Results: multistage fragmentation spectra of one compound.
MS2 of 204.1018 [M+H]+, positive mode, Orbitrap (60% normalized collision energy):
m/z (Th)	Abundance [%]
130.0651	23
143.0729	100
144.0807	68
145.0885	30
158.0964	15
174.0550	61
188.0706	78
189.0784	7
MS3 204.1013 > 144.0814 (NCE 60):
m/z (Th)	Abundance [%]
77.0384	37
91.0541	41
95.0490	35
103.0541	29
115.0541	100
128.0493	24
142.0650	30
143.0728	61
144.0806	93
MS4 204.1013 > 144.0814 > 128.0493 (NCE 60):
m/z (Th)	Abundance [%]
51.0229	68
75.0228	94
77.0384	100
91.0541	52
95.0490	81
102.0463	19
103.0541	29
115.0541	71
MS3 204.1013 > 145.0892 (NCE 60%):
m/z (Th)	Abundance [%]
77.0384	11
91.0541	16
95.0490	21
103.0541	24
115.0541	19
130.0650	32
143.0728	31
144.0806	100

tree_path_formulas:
C12H14NO2+ -(C2H4O2)-> C10H10N+ -(CH4)-> C9H6N+
C12H14NO2+ -(C2H3O2)-> C10H11N+
Which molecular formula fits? C12H13NO2. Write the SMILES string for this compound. CC1=Nc2cccc(C(=O)O)c2C1(C)C.
